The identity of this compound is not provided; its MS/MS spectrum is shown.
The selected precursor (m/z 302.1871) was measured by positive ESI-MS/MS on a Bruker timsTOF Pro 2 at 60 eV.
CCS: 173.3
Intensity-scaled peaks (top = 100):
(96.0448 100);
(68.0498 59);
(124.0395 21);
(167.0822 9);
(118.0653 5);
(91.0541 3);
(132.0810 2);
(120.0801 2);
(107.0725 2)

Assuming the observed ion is [M+H]+, M is 302.1871 - 1.0073 = 301.1798 Da.
Within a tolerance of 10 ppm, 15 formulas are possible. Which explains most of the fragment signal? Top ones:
C14H24FN3O3 -1.1 ppm, 96%
C17H23N3O2 +2.6 ppm, 100%
C15H28NO3P -2.8 ppm, 96%
C10H20FN9O +7.8 ppm, 100%
Fragment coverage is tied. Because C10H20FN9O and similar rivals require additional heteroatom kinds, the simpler C17H23N3O2 is chosen (+2.6 ppm; RDBE 8).
Assigned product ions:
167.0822 C8H11N2O2+, loss of C9H13N
124.0395 C6H6NO2+, loss of C11H18N2
118.0653 C8H8N+, loss of C9H16N2O2
96.0448 C5H6NO+, loss of C12H18N2O
68.0498 C4H6N+, loss of C13H18N2O2
Give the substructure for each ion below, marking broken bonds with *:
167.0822 *CCNC(=O)c1oc(C)nc1C
124.0395 *C(=O)c1oc(C)nc1C
96.0448 *c1oc(C)nc1C
68.0498 *CCN(*)CC
So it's o1c(C)nc(C)c1C(=O)NCCN(CC)c1ccccc1C, which fits C17H23N3O2.
